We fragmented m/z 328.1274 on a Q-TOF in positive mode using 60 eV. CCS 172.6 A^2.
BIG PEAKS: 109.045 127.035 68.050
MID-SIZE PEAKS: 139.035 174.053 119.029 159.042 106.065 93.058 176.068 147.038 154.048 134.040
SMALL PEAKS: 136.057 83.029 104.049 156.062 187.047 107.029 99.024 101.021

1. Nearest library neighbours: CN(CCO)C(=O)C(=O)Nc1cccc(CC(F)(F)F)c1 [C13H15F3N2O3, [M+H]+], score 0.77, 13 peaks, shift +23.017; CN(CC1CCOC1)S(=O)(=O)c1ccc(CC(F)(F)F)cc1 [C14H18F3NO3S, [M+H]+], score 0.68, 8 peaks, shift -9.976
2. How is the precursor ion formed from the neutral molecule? [M+H]+
3. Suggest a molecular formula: C15H16F3N3O2
4. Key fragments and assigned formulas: 174.053 C8H7F3N+; 159.042 C8H6F3+; 139.035 C8H5F2+; 119.029 C8H4F+; 68.050 C4H6N+
5. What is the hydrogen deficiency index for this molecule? 8
6. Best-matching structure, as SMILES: C(=O)(C(=O)Nc1cccc(CC(F)(F)F)c1)N(C)C(C)CC#N
7. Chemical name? N-(1-cyanopropan-2-yl)-N-methyl-N'-[3-(2,2,2-trifluoroethyl)phenyl]ethanediamide
